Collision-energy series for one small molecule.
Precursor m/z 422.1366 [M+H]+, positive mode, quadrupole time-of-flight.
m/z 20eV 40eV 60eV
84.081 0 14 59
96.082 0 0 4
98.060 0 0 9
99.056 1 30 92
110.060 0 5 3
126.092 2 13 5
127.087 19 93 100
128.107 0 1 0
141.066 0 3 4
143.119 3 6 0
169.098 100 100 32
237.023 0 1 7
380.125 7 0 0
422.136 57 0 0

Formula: C17H22F3N3O4S
Smiles: CC(=O)NC1CCN(C(=O)NCc2cc(C(F)(F)F)cc(S(C)(=O)=O)c2)CC1
Name: 4-acetamido-N-{[3-methanesulfonyl-5-(trifluoromethyl)phenyl]methyl}piperidine-1-carboxamide
